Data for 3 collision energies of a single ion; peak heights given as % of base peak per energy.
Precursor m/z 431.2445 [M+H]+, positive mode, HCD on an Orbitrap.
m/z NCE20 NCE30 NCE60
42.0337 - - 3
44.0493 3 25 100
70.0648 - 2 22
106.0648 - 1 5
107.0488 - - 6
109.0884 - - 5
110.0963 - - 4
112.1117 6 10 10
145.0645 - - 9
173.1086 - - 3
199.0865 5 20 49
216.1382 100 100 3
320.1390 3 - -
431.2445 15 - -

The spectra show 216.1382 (C14H18NO+) as the strongest signal at low energy, with 44.0493 (C2H6N+) taking its place at high energy.
1. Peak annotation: 216.1382 C14H18NO+, 199.0865 C12H11N2O+, 70.0648 C4H8N+, 44.0493 C2H6N+
2. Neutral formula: C26H30N4O2
3. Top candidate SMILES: c1cccc(C)c1-n1ncc(C(=O)NC2CC3(CCN(C)CC3)Oc3ccccc32)c1C
